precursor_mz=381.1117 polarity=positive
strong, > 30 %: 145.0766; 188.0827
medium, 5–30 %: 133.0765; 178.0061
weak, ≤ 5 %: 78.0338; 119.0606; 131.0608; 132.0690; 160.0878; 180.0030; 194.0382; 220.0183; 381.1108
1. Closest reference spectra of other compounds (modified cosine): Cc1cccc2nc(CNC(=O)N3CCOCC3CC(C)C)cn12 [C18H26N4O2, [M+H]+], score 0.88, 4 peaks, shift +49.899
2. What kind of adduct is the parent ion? [M+H]+
3. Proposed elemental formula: C20H17ClN4O2
4. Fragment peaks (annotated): 188.0827 C10H10N3O+, 178.0061 C9H5ClNO+, 145.0766 C9H9N2+, 133.0765 C8H9N2+
5. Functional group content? amide, benzene ring, pyridine, imidazole, aryl chloride
6. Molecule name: 3-(2-chlorophenyl)-5-methyl-N-({2-methylimidazo[1,2-a]pyridin-3-yl}methyl)-1,2-oxazole-4-carboxamide
7. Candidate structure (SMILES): Cc1nc2ccccn2c1CNC(=O)c1c(-c2ccccc2Cl)noc1C
8. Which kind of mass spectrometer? Bruker timsTOF Pro 2
9. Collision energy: 40 eV
10. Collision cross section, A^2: 183.7
